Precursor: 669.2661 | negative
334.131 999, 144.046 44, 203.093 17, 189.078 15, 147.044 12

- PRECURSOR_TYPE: [2M-H]-
- Chemical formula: C18H17N5O2
- Give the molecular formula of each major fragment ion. 334.131 C18H16N5O2-, 144.046 C9H6NO-
- Exam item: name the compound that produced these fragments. 3-[4-({7-oxo-4H,7H-pyrazolo[1,5-a]pyrimidin-5-yl}methyl)morpholin-2-yl]benzonitrile
- Report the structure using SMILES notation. N#Cc1cccc(C2CN(Cc3cc(=O)n4nccc4[nH]3)CCO2)c1
- Instrument: Bruker timsTOF Pro 2
- Which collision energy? 20/40/60 eV combined
- CCS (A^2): 255.8
